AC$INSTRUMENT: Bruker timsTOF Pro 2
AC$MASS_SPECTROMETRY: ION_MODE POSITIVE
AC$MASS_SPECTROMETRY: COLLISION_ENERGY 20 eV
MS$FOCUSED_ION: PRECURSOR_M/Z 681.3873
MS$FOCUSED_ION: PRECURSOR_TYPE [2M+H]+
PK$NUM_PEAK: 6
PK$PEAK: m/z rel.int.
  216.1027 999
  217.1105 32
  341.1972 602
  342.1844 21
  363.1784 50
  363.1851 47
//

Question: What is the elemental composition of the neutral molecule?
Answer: C19H24N4O2
Question: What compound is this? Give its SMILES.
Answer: C1CCCN(C(C(=O)Nc2cnn(C(C)C)c2)c2ccccc2)C1=O
Question: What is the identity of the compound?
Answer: 2-(2-oxopiperidin-1-yl)-2-phenyl-N-[1-(propan-2-yl)-1H-pyrazol-4-yl]acetamide
